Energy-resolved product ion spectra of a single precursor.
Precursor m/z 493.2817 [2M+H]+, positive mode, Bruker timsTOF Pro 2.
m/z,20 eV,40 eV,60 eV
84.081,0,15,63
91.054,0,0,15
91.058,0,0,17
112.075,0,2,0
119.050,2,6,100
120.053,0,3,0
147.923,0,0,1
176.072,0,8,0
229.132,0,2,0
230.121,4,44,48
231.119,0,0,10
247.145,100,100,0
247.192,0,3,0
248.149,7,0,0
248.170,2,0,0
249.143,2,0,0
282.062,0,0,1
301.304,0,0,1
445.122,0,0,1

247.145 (C14H19N2O2+) dominates at low energy and 119.050 (C8H7O+) at high energy.
fragments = 247.145 C14H19N2O2+, 119.050 C8H7O+, 91.054 C7H7+, 84.081 C5H10N+
formula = C14H18N2O2
smiles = NC1CCN(C(=O)C2Cc3ccccc3O2)CC1
